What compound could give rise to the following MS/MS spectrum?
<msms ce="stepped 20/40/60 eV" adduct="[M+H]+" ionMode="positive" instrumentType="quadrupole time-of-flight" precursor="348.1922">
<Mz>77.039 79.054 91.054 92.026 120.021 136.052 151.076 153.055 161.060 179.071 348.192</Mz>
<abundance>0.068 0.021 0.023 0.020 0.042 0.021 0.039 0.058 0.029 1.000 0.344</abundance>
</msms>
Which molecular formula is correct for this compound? C18H25N3O4. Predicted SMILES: COc1cc(CN2CCCC(N3CCNC3=O)C2)cc2c1OCCO2.
